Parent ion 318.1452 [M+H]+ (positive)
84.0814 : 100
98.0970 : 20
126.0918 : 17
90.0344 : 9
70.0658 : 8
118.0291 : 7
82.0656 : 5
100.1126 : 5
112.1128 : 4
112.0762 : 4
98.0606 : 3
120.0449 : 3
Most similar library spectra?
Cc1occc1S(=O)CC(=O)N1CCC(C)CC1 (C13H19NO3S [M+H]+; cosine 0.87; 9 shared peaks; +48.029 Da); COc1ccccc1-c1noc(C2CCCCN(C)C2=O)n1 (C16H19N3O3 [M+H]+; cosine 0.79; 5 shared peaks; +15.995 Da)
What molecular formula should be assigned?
C16H19N3O4
Formula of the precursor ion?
C16H20N3O4+
Double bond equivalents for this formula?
9
Top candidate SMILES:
CC1CCN(C(=O)COc2ccc3oc(C(N)=O)nc3c2)CC1
Name:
5-[2-(4-methylpiperidin-1-yl)-2-oxoethoxy]-1,3-benzoxazole-2-carboxamide
Which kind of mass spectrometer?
Bruker timsTOF Pro 2
Which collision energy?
60 eV
Collision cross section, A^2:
183.2
